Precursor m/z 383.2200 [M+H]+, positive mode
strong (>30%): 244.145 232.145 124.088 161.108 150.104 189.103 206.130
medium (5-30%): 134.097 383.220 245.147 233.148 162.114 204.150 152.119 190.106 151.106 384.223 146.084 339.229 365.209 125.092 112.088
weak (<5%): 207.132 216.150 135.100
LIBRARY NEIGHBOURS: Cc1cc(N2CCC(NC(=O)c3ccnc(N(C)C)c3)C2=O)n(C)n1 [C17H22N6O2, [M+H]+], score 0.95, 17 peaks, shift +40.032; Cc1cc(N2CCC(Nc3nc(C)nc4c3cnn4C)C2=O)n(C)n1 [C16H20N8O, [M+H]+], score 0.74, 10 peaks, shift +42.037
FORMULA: C20H26N6O2
SMILES: Cc1cc(N2CCC(NC(=O)c3ccnc(N4CCC(C)C4)c3)C2=O)n(C)n1
NAME: N-[1-(1,3-dimethyl-1H-pyrazol-5-yl)-2-oxopyrrolidin-3-yl]-2-(3-methylpyrrolidin-1-yl)pyridine-4-carboxamide
INSTRUMENT: Bruker timsTOF Pro 2
COLLISION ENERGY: 40 eV
CCS: 209.3
